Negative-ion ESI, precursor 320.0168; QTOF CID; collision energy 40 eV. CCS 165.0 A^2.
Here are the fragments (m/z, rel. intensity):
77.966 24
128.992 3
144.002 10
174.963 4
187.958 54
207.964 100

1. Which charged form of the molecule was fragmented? [M-H]-
2. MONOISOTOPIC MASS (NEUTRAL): 321.0238
3. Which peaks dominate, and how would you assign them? 207.964 C6H4ClFNO2S-; 187.958 C6H3ClNO2S-; 77.966 NO2S-
4. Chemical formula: C12H13ClFNO4S
5. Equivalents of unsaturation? 6
6. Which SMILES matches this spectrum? O=C(O)C1CCC(NS(=O)(=O)c2cccc(Cl)c2F)C1
